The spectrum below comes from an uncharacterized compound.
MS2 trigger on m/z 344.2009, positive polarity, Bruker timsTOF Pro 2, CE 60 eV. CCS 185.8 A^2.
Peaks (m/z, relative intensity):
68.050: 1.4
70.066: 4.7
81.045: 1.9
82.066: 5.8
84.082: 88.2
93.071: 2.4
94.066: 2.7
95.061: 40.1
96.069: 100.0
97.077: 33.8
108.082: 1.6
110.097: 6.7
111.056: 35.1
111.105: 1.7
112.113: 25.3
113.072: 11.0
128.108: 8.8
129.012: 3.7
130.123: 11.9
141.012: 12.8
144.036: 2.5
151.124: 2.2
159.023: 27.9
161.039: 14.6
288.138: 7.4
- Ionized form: [M+H]+
- Molecular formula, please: C16H29N3O3S
- Which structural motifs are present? sulfonamide; morpholine; pyrazole
- Give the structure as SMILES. O1C(C)CN(S(=O)(=O)c2c(C)nn(C(C)(C)C)c2C)CC1(C)C
